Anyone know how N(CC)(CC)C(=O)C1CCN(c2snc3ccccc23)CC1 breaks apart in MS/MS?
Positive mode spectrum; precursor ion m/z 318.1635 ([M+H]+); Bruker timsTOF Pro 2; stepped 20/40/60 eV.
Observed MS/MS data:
picco 72.045: 6 = C3H6NO+
picco 100.076: 7 = C5H10NO+
picco 136.022: 14 = C7H6NS+
picco 140.108: 2 = C8H14NO+
picco 149.023: 3
picco 163.033: 12 = C8H7N2S+
picco 168.139: 29 = C10H18NO+
picco 217.080: 11 = C12H13N2S+
picco 245.075: 15 = C13H13N2OS+
picco 318.164: 100 = C17H24N3OS+
CCS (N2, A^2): 175.8
